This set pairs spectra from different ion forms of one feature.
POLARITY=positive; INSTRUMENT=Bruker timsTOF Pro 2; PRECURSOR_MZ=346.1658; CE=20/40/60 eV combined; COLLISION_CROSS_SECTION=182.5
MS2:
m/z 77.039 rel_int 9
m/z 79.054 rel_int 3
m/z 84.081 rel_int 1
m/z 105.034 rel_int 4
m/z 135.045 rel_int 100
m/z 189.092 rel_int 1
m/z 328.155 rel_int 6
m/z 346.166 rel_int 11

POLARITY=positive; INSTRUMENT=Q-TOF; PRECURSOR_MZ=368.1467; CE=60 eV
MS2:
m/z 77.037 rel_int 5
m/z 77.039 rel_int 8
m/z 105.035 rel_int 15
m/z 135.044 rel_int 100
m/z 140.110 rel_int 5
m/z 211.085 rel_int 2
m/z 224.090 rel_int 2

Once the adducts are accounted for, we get 345.1585 from 346.1658 as [M+H]+; 345.1575 from 368.1467 as [M+Na]+.
formula: C19H23NO5
fragments: from the [M+H]+ precursor, 328.155 C19H22NO4+, 135.045 C8H7O2+, 105.034 C7H5O+, 79.054 C6H7+, 77.039 C6H5+
smiles: O=C(O)C1CCC(C(=O)N(Cc2ccc3c(c2)OCO3)CC2CC2)C1
